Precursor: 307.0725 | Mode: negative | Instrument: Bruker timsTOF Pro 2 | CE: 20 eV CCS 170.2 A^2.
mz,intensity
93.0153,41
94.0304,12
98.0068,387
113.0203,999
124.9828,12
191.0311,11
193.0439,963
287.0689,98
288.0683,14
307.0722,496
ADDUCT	[M-H]-
FORMULA	C15H14F2N2OS
SMILES	Cc1csc(C(NC(=O)c2cccc(F)c2F)C2CC2)n1
